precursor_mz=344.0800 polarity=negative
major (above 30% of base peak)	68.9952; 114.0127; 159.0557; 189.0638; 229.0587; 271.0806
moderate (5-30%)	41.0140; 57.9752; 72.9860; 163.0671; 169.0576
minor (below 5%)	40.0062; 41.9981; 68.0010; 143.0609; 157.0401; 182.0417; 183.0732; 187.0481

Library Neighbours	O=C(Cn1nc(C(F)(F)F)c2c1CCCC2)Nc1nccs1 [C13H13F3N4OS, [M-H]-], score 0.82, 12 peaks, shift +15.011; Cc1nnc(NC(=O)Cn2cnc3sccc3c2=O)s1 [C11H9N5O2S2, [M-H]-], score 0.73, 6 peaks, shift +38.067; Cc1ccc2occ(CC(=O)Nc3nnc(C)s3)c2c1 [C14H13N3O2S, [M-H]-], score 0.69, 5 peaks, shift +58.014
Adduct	[M-H]-
Neutral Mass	345.0871
Formula	C13H14F3N5OS
Smiles	Cc1nnc(NC(=O)Cn2nc(C(F)(F)F)c3c2CCCC3)s1
Instrument	Orbitrap ID-X
Collision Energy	NCE 60
